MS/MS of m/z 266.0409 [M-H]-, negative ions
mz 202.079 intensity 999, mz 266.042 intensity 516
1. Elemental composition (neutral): C11H10FN3O2S
2. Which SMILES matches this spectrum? Cc1c(F)cccc1S(=O)(=O)Nc1ncccn1
3. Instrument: Bruker timsTOF Pro 2
4. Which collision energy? 20 eV
5. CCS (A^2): 152.0
